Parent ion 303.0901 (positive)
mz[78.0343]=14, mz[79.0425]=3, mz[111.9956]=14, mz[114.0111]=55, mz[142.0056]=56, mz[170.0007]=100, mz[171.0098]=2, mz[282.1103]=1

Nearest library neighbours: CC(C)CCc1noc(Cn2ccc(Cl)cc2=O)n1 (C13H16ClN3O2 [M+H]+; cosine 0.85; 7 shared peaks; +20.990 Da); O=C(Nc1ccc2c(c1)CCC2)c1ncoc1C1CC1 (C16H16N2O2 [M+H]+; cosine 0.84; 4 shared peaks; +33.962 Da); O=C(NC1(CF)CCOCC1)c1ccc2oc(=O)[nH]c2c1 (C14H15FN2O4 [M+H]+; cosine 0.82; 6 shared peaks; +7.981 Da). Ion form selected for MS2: [M+H]+. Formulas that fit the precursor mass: C16H15ClN2O2 (+2.0 ppm), C11H20F2O3S2 (+2.1 ppm), C9H17F2N2O5P (-4.9 ppm); 55 CHNOPSFCl formulas within 10 ppm. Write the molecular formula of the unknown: C16H15ClN2O2. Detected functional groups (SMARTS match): amide, benzene ring, pyridine, aryl chloride. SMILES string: O=C(Cn1cc(Cl)ccc1=O)N1CCCc2ccccc21. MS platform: Bruker timsTOF Pro 2. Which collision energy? stepped 20/40/60 eV. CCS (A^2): 248.8.
